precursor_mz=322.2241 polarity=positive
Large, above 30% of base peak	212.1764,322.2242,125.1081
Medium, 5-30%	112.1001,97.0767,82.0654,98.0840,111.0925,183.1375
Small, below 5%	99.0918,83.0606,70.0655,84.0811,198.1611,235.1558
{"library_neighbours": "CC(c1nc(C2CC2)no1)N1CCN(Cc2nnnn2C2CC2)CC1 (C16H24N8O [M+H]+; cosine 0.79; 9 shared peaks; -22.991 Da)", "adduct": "[M+H]+", "neutral_mass": "321.2165", "candidate_formulas": "C16H27N5O2 (+1.1 ppm), C11H28ClN9 (+3.7 ppm), C15H32ClN3O2 (-4.6 ppm), C16H32FNO2S (+9.5 ppm); 10 CHNOPSFCl formulas within 10 ppm", "formula": "C16H27N5O2", "precursor_ion": "C16H28N5O2+", "name": "2-{4-[1-(4-hydroxy-6-methylpyrimidin-2-yl)ethyl]piperazin-1-yl}-N-(propan-2-yl)acetamide", "smiles": "Cc1cc(O)nc(C(C)N2CCN(CC(=O)NC(C)C)CC2)n1", "instrument": "Bruker timsTOF Pro 2", "collision_energy": "stepped 20/40/60 eV", "ccs": "180.4"}
